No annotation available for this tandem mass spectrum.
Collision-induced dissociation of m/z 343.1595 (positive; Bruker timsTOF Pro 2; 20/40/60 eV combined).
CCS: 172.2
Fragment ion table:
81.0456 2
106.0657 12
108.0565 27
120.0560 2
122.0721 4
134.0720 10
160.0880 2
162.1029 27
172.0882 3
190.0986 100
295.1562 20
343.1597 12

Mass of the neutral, [M+H]+ basis: 343.1595 - 1.0073 = 342.1522 Da
54 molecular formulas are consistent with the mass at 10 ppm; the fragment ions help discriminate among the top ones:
C18H22N4OS +2.3 ppm, 100%
C10H18N10O4 +2.8 ppm, 100%
C15H20F2N4O3 +5.5 ppm, 100%
Both C18H22N4OS and C10H18N10O4 account for the product ions equally. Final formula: C18H22N4OS (+2.3 ppm, RDBE 10).
Main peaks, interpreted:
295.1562 C17H19N4O+, loss of methanethiol (CH4S)
190.0986 C10H12N3O+, loss of C8H11NS
172.0882 C10H10N3+, loss of C8H13NOS
162.1029 C9H12N3+, loss of C9H11NOS
134.0720 C7H8N3+, loss of C11H15NOS
122.0721 C6H8N3+, loss of C12H15NOS
108.0565 C5H6N3+, loss of C13H17NOS
106.0657 C7H8N+, loss of C11H15N3OS
Each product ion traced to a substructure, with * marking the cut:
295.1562 *Cc1ccc(NC(=O)C2CCN(c3cnccn3)CC2)cc1
190.0986 *C(=O)C1CCN(c2cnccn2)CC1
162.1029 *C1CCN(c2cnccn2)CC1
106.0657 *Cc1ccc(N*)cc1
The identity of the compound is CSCc1ccc(NC(=O)C2CCN(c3cnccn3)CC2)cc1, formula C18H22N4OS.
